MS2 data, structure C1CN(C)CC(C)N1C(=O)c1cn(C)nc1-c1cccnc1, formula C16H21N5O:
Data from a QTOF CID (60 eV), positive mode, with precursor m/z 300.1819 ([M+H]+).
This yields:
77.039	321
78.034	213	C5H4N+
90.034	113
103.029	150
103.054	247
104.050	245
105.046	153	C6H5N2+
117.045	166
118.052	59
129.045	82	C8H5N2+
130.065	296
131.061	328
141.045	108	C9H5N2+
143.049	160
145.041	192	C8H5N2O+
158.071	116	C9H8N3+
159.056	208	C9H7N2O+
171.042	113	C9H5N3O+
185.059	56	C10H7N3O+
186.067	999	C10H8N3O+
Ion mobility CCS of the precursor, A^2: 176.2
